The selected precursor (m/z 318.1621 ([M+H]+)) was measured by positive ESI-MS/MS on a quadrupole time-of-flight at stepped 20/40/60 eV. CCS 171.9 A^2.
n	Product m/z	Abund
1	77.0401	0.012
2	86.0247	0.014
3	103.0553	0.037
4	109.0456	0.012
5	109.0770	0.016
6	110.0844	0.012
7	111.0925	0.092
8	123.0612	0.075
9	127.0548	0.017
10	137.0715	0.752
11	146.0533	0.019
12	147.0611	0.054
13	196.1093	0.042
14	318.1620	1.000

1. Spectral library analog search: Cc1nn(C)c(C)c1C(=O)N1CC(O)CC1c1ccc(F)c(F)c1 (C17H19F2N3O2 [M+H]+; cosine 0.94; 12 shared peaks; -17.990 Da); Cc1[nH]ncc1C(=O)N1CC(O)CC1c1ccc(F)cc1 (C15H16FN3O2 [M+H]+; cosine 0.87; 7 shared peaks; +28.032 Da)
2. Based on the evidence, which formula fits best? C17H20FN3O2
3. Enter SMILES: Cc1nn(C)c(C)c1C(=O)N1CC(O)CC1c1ccc(F)cc1
